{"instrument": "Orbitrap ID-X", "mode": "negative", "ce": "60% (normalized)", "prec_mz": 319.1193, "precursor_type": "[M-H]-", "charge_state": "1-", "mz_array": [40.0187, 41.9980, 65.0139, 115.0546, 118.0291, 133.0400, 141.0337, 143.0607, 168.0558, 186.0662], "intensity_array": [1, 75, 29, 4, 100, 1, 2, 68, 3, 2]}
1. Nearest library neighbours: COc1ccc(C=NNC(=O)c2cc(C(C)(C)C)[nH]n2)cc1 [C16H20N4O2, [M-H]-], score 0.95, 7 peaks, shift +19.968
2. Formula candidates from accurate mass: C9H22ClFN4O5 (+0.9 ppm), C18H16N4O2 (-2.3 ppm), C13H24F4S2 (+3.2 ppm), C12H21ClN4O4 (+4.5 ppm); 24 CHNOPSFCl formulas within 5 ppm
3. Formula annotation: C18H16N4O2
4. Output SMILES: COc1ccc(C=NNC(=O)c2cc(-c3ccccc3)n[nH]2)cc1
